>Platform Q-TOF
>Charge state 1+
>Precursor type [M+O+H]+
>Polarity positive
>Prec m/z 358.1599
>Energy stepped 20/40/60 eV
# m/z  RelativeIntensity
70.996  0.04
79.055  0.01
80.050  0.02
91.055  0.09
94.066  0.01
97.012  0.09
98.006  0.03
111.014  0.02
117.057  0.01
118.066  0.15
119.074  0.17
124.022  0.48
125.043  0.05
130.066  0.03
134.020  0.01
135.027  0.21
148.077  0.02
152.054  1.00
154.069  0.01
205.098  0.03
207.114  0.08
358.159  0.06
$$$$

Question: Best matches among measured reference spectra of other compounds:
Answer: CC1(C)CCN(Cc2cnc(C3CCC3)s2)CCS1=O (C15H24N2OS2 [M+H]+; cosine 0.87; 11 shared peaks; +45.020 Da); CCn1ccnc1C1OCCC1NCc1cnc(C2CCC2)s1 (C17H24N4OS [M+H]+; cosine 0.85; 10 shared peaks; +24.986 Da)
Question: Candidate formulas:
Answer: C16H24FN3O2S (+1.1 ppm), C15H26ClF2NO3 (+2.3 ppm), C19H23N3OS (+4.5 ppm), C16H19N7O2 (-6.8 ppm); 42 CHNOPSFCl formulas within 10 ppm
Question: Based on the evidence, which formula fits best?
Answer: C19H23N3OS
Question: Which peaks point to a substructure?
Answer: 91.055 = benzyl/tropylium
Question: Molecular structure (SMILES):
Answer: CNC(=O)C1Cc2ccccc2CN1Cc1cnc(C2CCC2)s1
